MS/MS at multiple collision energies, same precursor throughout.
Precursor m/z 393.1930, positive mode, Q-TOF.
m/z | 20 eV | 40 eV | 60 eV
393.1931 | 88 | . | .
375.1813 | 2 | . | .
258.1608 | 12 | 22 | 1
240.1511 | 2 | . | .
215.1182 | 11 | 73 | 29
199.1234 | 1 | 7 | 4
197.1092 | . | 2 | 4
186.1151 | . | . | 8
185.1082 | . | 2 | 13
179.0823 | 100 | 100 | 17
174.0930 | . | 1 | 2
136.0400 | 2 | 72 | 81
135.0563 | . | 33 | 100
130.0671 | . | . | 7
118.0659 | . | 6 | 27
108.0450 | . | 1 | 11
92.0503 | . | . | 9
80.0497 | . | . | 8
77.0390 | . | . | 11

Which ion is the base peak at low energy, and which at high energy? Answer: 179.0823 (C9H11N2O2+) and 135.0563 (C7H7N2O+), respectively.
- What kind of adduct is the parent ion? [M+H]+
- Annotate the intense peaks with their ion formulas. 258.1608 C15H20N3O+; 215.1182 C13H15N2O+; 185.1082 C12H13N2+; 179.0823 C9H11N2O2+; 136.0400 C7H6NO2+; 135.0563 C7H7N2O+; 108.0450 C6H6NO+; 77.0390 C6H5+
- Which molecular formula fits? C22H24N4O3
- Any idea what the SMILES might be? Cc1c(C2COCCN2C(=O)c2c[nH]c(C)cc2=O)c(C)nn1-c1ccccc1
